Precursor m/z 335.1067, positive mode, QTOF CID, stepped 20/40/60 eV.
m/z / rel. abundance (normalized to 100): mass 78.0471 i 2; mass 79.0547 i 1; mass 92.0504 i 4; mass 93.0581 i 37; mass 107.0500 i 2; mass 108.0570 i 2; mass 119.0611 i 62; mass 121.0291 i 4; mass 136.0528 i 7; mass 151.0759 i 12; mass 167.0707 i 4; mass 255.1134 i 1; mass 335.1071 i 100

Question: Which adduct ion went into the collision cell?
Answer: [M+H]+
Question: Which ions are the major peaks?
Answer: 151.0759 C9H11O2+; 136.0528 C8H8O2+; 119.0611 C7H7N2+; 93.0581 C6H7N+; 92.0504 C6H6N+
Question: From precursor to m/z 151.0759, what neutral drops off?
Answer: C7H8N2O2S
Question: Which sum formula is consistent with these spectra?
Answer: C16H18N2O4S
Question: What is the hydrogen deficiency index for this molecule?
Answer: 9
Question: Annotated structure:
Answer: COc1cc(C)c(S(=O)(=O)N2CCc3cnccc32)cc1OC
